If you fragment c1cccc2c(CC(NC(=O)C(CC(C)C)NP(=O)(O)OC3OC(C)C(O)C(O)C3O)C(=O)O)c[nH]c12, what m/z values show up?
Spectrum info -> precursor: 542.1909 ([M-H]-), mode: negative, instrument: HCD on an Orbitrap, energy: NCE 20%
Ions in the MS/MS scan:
78.959: 16 O3P-
96.969: 23 H2O4P-
192.042: 2
378.121: 100
396.131: 13
542.189: 58 C23H33N3O10P-
